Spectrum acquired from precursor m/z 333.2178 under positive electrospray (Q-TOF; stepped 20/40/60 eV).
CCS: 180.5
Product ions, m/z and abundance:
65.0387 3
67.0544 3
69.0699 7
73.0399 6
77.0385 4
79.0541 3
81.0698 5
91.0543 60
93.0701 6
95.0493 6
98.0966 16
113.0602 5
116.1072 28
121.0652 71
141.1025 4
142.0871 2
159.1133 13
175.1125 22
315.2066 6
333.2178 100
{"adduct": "[M+H]+", "formula": "C19H28N2O3", "smiles": "COc1ccccc1C1(CNC(=O)N2CC(C(C)(C)O)C2)CCC1"}
